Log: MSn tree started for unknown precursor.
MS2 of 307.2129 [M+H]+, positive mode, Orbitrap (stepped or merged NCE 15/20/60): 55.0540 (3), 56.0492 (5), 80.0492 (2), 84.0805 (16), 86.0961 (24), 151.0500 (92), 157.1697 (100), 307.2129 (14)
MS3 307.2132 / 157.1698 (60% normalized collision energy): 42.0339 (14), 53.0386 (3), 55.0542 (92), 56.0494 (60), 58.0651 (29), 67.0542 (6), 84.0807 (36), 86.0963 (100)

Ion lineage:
C16H27N4O2+, minus C7H6N2O2 gives C9H21N2+
1. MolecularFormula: C16H26N4O2
2. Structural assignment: CCN(CC)CC1CCN(C(=O)Nc2ccn(C)c(=O)c2)C1
